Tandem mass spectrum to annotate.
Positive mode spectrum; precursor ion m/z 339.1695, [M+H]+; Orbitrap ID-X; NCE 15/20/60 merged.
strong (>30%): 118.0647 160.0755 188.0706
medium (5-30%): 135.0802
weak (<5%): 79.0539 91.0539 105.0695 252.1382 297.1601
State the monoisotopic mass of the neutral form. 338.1630
What's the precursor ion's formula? C20H23N2O3+
Annotate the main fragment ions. 188.0706 C11H10NO2+; 160.0755 C10H10NO+; 118.0647 C8H8N+
Annotation, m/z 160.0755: C10H10NO+
Identify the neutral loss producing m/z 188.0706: C9H13NO
Diagnostic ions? 91.0539 = benzyl/tropylium
Formula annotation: C20H22N2O3
What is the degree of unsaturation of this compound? 11
What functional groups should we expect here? amide; methoxy; benzene ring
SMILES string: COc1cc(C)cc(CNC(=O)C2Cc3ccccc3N2C(C)=O)c1
Library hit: (2S)-1-acetyl-N-[(3-methoxy-5-methylphenyl)methyl]-2,3-dihydro-1H-indole-2-carboxamide
